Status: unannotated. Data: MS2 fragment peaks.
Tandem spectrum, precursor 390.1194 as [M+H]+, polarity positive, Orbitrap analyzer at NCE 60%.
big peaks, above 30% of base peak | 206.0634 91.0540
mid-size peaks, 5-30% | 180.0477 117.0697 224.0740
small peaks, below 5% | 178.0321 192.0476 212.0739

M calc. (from [M+H]+): 390.1194 - 1.0073 = 389.1121 Da
Mass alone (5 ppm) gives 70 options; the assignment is C20H23NO3S2, error +0.5 ppm, RDBE 10.
Identify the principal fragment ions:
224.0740 C11H14NO2S+, loss of C9H10OS
212.0739 C10H14NO2S+, loss of C10H10OS
206.0634 C11H12NOS+, loss of C9H12O2S
192.0476 C10H10NOS+, loss of C10H14O2S
180.0477 C9H10NOS+, loss of C11H14O2S
178.0321 C9H8NOS+, loss of C11H16O2S
91.0540 C7H7+, loss of C13H17NO3S2; benzyl/tropylium
Fragment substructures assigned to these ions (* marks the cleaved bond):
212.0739 *Nc1sc2c(c1C(=O)OC)CCCC2
206.0634 *c1c(NC(=O)C(*)C)sc2c1CCCC2
192.0476 *NC(=O)C(C)SCc1ccccc1
91.0540 *Cc1ccccc1
Top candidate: methyl 2-{[2-(benzylsulfanyl)propanoyl]amino}-4,5,6,7-tetrahydro-1-benzothiophene-3-carboxylate, C20H23NO3S2, SMILES COC(=O)c1c(NC(=O)C(C)SCc2ccccc2)sc2c1CCCC2
